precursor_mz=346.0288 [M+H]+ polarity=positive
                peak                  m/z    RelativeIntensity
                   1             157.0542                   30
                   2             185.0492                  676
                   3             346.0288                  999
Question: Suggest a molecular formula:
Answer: C12H13Cl2N5OS
Question: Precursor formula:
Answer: C12H14Cl2N5OS+
Question: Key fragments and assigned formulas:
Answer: 185.0492 C6H9N4OS+; 157.0542 C5H9N4S+
Question: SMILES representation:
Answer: CCc1nnc(SCC(=O)Nc2cc(Cl)cc(Cl)c2)n1N
Question: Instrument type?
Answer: Orbitrap ID-X
Question: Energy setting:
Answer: 20% (normalized)
